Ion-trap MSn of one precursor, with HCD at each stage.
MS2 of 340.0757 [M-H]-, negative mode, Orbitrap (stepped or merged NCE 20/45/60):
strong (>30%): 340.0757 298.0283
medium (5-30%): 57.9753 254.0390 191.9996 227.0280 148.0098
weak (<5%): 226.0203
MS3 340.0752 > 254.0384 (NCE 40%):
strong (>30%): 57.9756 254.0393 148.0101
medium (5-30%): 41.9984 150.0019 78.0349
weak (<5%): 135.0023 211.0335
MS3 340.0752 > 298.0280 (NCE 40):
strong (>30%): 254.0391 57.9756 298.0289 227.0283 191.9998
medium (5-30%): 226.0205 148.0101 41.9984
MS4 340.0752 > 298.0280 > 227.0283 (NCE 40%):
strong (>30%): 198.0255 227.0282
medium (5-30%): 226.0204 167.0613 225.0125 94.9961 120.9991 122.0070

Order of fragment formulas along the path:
C17H14N3O3S- -(C4H6O2)-> C13H8N3OS-
C17H14N3O3S- -(C3H6)-> C14H8N3O3S- -(C2HNO2)-> C12H7N2OS-
Based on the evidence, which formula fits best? C17H15N3O3S. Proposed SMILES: CC(C)OC(=O)c1ccc2nc(NC(=O)c3cccnc3)sc2c1.
